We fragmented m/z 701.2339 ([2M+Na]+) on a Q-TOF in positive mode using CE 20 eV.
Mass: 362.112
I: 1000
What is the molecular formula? C18H17N3O4
